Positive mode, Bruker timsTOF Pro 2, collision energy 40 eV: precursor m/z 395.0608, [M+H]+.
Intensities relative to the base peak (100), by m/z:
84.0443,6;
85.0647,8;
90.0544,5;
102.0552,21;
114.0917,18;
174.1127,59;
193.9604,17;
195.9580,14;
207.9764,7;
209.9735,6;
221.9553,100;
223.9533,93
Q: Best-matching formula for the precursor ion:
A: C17H20BrN2O4+
Q: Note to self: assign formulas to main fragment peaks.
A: 221.9553 C9H5BrNO+, 193.9604 C8H5BrN+, 174.1127 C8H16NO3+, 114.0917 C6H12NO+, 102.0552 C4H8NO2+
Q: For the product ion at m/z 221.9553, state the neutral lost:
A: C8H15NO3
Q: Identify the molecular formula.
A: C17H19BrN2O4
Q: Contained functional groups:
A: carboxylic acid; amide; benzene ring; indole; aryl bromide
Q: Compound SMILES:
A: O=C(O)CCN(C(=O)c1[nH]c2ccccc2c1Br)C1CCOCC1
Q: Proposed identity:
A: 3-[1-(3-bromo-1H-indol-2-yl)-N-(oxan-4-yl)formamido]propanoic acid
